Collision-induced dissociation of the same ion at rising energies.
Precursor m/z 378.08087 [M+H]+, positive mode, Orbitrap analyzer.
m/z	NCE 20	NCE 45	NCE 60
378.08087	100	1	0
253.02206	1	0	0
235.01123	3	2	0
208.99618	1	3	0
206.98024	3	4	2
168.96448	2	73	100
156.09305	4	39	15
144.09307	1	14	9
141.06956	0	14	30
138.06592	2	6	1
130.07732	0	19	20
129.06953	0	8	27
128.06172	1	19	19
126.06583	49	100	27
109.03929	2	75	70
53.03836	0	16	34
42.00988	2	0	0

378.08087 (C17H21BrN3O2+) dominates at low energy and 168.96448 (C7H6Br+) at high energy.
1. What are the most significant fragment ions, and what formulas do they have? 168.96448 C7H6Br+; 156.09305 C12H12+; 144.09307 C11H12+; 141.06956 C11H9+; 130.07732 C10H10+; 129.06953 C10H9+; 126.06583 C5H8N3O+; 109.03929 C5H5N2O+
2. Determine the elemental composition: C17H20BrN3O2
3. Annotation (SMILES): Brc1cccc(C2(CNc3nnc(C4CC4)o3)CCOCC2)c1
